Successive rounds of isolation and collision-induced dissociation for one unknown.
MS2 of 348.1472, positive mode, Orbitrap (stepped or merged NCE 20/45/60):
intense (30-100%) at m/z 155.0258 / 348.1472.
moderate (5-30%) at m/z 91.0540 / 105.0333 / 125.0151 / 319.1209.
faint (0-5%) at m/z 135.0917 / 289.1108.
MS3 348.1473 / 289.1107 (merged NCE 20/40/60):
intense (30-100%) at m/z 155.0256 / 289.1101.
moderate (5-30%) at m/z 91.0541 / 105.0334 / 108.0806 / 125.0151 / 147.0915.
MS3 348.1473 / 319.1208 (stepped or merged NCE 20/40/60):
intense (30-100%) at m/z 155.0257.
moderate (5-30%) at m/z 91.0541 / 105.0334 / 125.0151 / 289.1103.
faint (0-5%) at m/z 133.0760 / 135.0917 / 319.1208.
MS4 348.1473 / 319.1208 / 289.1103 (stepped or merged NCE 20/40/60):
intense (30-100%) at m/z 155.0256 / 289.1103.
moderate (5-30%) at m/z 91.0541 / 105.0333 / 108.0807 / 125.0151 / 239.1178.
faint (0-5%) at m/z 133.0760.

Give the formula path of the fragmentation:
C18H23ClN3O2+, minus C2H5NO gives C16H18ClN2O+
C18H23ClN3O2+, minus CH3N gives C17H20ClN2O2+, minus CH2O gives C16H18ClN2O+
{"adduct": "[M+H]+", "formula": "C18H22ClN3O2", "smiles": "COc1cccc(Cn2cnc3c2CCNC32CCOCC2)c1Cl"}
